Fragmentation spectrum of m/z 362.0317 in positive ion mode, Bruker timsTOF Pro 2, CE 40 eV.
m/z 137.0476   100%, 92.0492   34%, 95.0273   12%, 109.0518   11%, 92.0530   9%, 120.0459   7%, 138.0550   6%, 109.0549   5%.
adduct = [M+H]+
formula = C14H10F3NO5S
fragments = 138.0550 C7H8NO2+, 137.0476 C7H7NO2+, 109.0518 C6H7NO+, 92.0492 C6H6N+
smiles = O=C(O)c1cccc(NS(=O)(=O)c2ccccc2OC(F)(F)F)c1
name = 3-[2-(trifluoromethoxy)benzenesulfonamido]benzoic acid
